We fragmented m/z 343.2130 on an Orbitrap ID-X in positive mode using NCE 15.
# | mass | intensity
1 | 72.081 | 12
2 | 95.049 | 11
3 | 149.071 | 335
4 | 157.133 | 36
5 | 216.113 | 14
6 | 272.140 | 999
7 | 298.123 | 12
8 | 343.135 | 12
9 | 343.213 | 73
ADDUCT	[M+H]+
FORMULA	C19H26N4O2
PRECURSOR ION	C19H27N4O2+
NEUTRAL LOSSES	C4H9N (pyrrolidine) to 272.140
SMILES	Cc1ccc(C(CNC(=O)c2cnn(C)c2C2CC2)N2CCCC2)o1
